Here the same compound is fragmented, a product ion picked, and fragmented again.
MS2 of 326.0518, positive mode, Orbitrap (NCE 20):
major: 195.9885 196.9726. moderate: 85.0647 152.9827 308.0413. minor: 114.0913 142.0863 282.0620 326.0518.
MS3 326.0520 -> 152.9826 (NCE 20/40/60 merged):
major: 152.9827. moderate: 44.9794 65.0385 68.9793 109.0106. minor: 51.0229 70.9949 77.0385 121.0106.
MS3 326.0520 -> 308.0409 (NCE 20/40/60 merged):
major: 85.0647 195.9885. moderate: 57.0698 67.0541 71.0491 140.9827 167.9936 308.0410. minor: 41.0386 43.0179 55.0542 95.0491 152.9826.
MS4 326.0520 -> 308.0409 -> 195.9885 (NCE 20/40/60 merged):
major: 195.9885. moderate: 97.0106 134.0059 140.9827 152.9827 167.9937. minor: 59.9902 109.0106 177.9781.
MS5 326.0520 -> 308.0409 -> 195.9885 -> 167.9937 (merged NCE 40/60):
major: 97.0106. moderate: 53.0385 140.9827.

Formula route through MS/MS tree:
C14H16NO4S2+ -(C7H11NO4)-> C7H5S2+
C14H16NO4S2+ -(H2O)-> C14H14NO3S2+ -(C6H8O2)-> C8H6NOS2+ -(CO)-> C7H6NS2+
Which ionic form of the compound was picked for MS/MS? [M+H]+
Which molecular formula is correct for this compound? C14H15NO4S2
Give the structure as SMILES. O=C(O)c1sc2ccsc2c1CNC(=O)C1CCCCO1
